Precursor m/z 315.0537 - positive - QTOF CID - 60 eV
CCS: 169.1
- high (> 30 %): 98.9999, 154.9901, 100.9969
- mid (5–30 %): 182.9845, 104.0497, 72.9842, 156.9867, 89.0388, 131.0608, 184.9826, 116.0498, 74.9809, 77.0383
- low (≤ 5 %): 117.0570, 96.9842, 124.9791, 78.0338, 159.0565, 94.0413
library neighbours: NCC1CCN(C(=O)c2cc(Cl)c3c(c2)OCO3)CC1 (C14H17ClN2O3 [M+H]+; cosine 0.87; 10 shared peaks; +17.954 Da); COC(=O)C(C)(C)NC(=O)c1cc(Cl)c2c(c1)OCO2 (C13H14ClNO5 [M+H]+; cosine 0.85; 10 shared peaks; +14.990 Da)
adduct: [M+H]+
neutral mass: 314.0458
formula: C16H11ClN2O3
fragments: 182.9845 C8H4ClO3+; 154.9901 C7H4ClO2+; 98.9999 C5H4Cl+
diagnostic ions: 77.0383 = phenyl
groups: amide, nitrile, benzene ring, aryl chloride
smiles: Cc1cccc(NC(=O)c2cc(Cl)c3c(c2)OCO3)c1C#N
